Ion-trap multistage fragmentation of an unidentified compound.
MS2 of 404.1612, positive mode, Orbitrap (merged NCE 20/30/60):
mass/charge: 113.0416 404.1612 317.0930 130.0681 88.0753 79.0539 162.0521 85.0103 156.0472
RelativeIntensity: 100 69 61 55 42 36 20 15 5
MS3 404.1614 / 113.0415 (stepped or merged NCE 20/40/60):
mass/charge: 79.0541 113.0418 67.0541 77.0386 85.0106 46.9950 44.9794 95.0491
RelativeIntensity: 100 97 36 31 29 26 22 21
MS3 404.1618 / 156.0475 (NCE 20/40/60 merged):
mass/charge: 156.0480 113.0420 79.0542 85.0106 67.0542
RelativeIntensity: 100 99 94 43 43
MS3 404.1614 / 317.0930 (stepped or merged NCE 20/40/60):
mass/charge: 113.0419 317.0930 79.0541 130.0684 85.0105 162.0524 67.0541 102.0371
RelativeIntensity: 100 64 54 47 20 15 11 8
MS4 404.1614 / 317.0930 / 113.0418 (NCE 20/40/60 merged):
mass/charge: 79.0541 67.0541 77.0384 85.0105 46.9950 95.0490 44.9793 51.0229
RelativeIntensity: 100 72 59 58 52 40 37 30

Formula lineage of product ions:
C18H25F3N3O2S+, minus C12H16F3N3O2 gives C6H9S+
C18H25F3N3O2S+, minus C11H15F3N2O gives C7H10NOS+
C18H25F3N3O2S+, minus C4H9NO gives C14H16F3N2OS+, minus C8H7F3N2O gives C6H9S+
- So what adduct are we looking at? [M+H]+
- What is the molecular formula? C18H24F3N3O2S
- Elucidated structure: O=C(NCC1(N2CCOCC2)CCSCC1)Nc1ccccc1C(F)(F)F
